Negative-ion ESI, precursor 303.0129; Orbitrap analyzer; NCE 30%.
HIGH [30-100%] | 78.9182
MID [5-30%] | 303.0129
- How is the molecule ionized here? [M-H]-
- Identify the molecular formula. C14H13BrN2O
- Predicted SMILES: N(Cc1cccnc1)C(=O)c1ccc(C)c(Br)c1
